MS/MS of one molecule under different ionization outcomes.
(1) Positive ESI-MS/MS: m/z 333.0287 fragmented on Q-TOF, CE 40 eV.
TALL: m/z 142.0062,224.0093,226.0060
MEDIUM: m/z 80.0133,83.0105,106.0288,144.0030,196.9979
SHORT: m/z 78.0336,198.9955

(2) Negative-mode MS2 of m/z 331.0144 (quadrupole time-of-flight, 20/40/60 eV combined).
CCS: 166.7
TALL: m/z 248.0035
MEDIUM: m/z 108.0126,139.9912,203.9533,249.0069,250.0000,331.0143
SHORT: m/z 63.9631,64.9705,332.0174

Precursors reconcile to 332.0214 from 333.0287 as [M+H]+; 332.0217 from 331.0144 as [M-H]-.
1. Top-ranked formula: C10H12ClF3N2O3S
2. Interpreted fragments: from the [M+H]+ precursor, 224.0093 C8H6ClF3NO+; 106.0288 C6H4NO+; 83.0105 C2H2F3+
3. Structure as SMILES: CN(C)S(=O)(=O)Nc1ccc(OCC(F)(F)F)c(Cl)c1
